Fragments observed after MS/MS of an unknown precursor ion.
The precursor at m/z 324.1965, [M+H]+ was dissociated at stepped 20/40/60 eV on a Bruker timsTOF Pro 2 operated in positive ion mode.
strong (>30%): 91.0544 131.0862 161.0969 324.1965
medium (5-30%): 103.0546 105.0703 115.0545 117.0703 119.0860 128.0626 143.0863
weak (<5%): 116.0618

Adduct [M+H]+ -> M = 324.1965 - 1.0073 = 323.1892 Da
Elemental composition C21H25NO2 (+2.1 ppm, RDBE 10), picked from 22 formulas within 10 ppm.
Identify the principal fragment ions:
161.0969 C11H13O+, loss of C10H13NO
143.0863 C11H11+, loss of C10H15NO2
131.0862 C10H11+, loss of C11H15NO2
117.0703 C9H9+, loss of C12H17NO2
105.0703 C8H9+, loss of C13H17NO2
103.0546 C8H7+, loss of C13H19NO2
91.0544 C7H7+, loss of C14H19NO2; benzyl/tropylium
Annotation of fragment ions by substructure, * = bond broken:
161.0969 *C1(c2ccccc2)CCOCC1
117.0703 *CCc1cccc(C)c1
105.0703 *Cc1cccc(C)c1
103.0546 *Cc1cccc(C)c1
Match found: C21H25NO2 / Cc1cccc(CCNC(=O)C2(c3ccccc3)CCOCC2)c1
